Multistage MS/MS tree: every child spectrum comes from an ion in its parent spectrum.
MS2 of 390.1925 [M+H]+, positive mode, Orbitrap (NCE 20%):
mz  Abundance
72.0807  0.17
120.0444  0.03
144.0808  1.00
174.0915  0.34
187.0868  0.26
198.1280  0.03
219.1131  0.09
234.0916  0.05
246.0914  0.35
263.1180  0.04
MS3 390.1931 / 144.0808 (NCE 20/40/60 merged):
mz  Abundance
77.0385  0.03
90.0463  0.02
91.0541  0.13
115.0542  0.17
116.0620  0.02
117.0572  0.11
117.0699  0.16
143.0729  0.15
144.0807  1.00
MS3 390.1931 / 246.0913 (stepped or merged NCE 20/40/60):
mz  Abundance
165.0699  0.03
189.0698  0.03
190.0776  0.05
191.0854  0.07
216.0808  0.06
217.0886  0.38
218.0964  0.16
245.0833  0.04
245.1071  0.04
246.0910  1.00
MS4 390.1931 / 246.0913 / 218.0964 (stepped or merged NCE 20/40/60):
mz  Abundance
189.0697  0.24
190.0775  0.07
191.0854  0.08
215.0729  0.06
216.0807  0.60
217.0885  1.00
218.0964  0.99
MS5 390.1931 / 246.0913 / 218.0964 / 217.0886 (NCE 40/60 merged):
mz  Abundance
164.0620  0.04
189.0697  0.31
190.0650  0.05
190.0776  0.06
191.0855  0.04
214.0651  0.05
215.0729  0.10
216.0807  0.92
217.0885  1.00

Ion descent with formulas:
C22H24N5O2+, minus C12H14N4O2 gives C10H10N+
{"formula": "C22H23N5O2", "class": "Benzo-1,2,3-triazines", "smiles": "CC(C)C(C(=O)NCCc1c[nH]c2ccccc12)n1nnc2ccccc2c1=O", "name": "EiM07-17983"}
